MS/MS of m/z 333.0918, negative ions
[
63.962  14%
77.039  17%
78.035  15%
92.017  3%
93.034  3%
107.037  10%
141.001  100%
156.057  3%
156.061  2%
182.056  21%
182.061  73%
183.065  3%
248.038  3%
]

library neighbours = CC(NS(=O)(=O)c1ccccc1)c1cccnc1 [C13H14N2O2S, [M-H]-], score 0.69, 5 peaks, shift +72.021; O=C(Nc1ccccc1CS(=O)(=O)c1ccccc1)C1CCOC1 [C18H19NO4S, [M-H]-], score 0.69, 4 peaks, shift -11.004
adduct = [M-H]-
candidate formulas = C16H18N2O4S (+1.0 ppm), C16H16ClFN4O (-1.8 ppm), C11H18F4N2O3S (+4.9 ppm), C14H15FN6OS (-6.4 ppm), C9H18F3N4O4P (-8.1 ppm); 85 CHNOPSFCl formulas within 10 ppm
formula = C16H18N2O4S
smiles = CCNC(=O)COc1cccc(NS(=O)(=O)c2ccccc2)c1
instrument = Bruker timsTOF Pro 2
collision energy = 60 eV
ccs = 176.7
